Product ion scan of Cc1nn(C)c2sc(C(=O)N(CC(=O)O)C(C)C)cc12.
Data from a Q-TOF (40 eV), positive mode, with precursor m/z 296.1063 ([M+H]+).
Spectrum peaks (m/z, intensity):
Major: 179.028 [C8H7N2OS+] 208.054 [C9H10N3OS+] 153.049 [C7H9N2S+] 151.033 [C7H7N2S+] 112.022 152.040 [C7H8N2S+] 136.023 [C7H6NS+]
Moderate: 181.044 [C8H9N2OS+] 197.039 124.022 138.025 [C6H6N2S+] 107.061
CCS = 171.1
